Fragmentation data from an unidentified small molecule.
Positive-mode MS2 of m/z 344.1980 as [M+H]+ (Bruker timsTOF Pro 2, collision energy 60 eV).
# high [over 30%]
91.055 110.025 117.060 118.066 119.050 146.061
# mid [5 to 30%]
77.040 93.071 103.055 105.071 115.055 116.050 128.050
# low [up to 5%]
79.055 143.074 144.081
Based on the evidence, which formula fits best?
C19H25N3O3
Molecular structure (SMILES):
Cc1cc(C(=O)NCc2ccccc2CN2CC(C)OC(C)C2)no1
Annotated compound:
N-({2-[(2,6-dimethylmorpholin-4-yl)methyl]phenyl}methyl)-5-methyl-1,2-oxazole-3-carboxamide
